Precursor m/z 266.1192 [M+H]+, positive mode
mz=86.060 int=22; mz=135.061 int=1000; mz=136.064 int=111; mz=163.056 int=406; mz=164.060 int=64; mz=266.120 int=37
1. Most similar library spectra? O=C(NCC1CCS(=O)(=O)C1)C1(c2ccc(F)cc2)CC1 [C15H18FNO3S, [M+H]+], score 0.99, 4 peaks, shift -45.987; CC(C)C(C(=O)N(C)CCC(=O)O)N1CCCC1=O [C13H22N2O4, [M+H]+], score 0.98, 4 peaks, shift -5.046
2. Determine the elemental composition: C14H16FNO3
3. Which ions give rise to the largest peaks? 163.056 C10H8FO+, 135.061 C9H8F+
4. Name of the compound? 4-{[1-(2-fluorophenyl)cyclopropyl]formamido}butanoic acid
5. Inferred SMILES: O=C(O)CCCNC(=O)C1(c2ccccc2F)CC1
6. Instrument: Bruker timsTOF Pro 2
7. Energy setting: 20 eV
8. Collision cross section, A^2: 157.4
